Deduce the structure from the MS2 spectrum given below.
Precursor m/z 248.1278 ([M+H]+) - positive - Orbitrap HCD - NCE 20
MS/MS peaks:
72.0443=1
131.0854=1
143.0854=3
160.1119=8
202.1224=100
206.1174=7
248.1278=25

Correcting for [M+H]+, the parent compound comes out at 248.1278 - 1.0073 = 247.1205 Da.
7 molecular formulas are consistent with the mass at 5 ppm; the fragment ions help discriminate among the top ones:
C14H17NO3 -1.3 ppm, 100%
C9H18ClN5O +2.2 ppm, 7%
C8H18N5O2P +2.9 ppm, 17%
C7H17N7OS -4.1 ppm, 1%
C7H14FN7O2 +4.9 ppm, 17%
C14H17NO3 was retained as the molecular formula: -1.3 ppm, RDBE 7, best fragment agreement.
Identify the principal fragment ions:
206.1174 C12H16NO2+, loss of ketene (C2H2O)
202.1224 C13H16NO+, loss of formic acid (or H2O + CO) (CH2O2)
160.1119 C11H14N+, loss of C3H4O3
143.0854 C11H11+, loss of C3H7NO3
Product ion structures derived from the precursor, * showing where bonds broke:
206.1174 *N1CCC(C(=O)O)(c2ccccc2)CC1
202.1224 *C1(c2ccccc2)CCN(C(C)=O)CC1
160.1119 *N1CCC(*)(c2ccccc2)CC1
Output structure CC(=O)N1CCC(C(=O)O)(c2ccccc2)CC1, formula C14H17NO3.
